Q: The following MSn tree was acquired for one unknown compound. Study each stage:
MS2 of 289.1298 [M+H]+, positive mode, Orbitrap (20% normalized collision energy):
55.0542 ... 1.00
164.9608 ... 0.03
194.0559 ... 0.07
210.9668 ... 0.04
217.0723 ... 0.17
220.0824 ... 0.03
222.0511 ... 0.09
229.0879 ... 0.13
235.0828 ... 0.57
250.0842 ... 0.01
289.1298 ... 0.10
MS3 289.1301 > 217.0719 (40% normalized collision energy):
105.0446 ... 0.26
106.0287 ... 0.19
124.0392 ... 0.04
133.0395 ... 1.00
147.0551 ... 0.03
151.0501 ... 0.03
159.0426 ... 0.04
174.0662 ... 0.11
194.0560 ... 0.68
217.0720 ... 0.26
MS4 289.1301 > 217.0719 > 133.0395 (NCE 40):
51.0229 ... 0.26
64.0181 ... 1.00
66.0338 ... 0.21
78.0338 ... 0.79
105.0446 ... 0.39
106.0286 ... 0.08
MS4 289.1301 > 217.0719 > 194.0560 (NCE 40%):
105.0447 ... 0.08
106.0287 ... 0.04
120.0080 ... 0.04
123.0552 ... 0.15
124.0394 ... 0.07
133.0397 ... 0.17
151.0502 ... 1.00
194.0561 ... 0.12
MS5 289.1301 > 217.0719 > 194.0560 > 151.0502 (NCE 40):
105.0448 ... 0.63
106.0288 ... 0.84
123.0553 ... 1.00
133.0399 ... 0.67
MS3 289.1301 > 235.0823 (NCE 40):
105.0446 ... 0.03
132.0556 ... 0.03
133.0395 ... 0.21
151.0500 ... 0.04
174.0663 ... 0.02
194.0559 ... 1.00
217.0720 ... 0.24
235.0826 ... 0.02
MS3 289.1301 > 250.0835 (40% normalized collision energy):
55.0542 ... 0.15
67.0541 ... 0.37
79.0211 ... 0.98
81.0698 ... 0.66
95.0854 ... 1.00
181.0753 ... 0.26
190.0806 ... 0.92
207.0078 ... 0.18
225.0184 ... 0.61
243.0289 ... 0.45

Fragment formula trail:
C14H17N4O3+ -(C4H8O)-> C10H9N4O2+
C14H17N4O3+ -(C4H6)-> C10H11N4O3+
C14H17N4O3+ -(H7O2)-> C14H10N4O+
Question: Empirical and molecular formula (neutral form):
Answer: C14H16N4O3
Question: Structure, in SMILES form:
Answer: CN(CC1CC1)C(=O)c1ccc2c(=O)[nH]c(=O)n(C)c2n1
